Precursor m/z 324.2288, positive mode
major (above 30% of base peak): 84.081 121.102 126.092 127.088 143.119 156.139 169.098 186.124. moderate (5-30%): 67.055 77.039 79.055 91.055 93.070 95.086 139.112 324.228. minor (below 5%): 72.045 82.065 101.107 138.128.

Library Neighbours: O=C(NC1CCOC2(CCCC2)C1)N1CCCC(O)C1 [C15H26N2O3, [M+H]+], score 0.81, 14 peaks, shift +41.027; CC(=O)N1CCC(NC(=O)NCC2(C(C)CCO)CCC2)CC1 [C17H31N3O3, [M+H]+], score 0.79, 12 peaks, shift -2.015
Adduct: [M+H]+
Formula: C17H29N3O3
Fragments: 186.124 C8H16N3O2+, 169.098 C8H13N2O2+, 143.119 C7H15N2O+
Smiles: CC(=O)N1CCC(NC(=O)NC2(CO)CC3CCC2CC3)CC1
Instrument: Bruker timsTOF Pro 2
Collision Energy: stepped 20/40/60 eV
Ccs: 176.4
